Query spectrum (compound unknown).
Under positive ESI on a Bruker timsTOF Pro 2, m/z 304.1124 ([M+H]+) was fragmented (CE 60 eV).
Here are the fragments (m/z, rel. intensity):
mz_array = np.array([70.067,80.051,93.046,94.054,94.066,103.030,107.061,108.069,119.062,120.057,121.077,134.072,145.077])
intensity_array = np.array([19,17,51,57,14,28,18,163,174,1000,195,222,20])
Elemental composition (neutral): C15H17N3O2S
Propose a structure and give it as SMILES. O=S(=O)(Nc1cccnc1N1CCCC1)c1ccccc1
